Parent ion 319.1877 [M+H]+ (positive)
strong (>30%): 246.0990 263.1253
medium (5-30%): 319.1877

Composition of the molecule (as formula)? C15H22N6O2
Proposed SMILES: CC(C)(C)n1ncc2c(=O)[nH]c(N3CCCC(C(N)=O)C3)nc21
Molecule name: 1-{1-tert-butyl-4-oxo-1H,4H,5H-pyrazolo[3,4-d]pyrimidin-6-yl}piperidine-3-carboxamide
Instrument: Bruker timsTOF Pro 2
CE: 20 eV
Collision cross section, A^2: 176.4
